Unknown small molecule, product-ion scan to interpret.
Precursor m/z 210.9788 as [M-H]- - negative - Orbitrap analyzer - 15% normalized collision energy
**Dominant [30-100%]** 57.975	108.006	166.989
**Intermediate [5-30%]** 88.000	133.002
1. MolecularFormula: C5H3F3N2O2S
2. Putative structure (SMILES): Nc1nc(C(=O)O)c(C(F)(F)F)s1
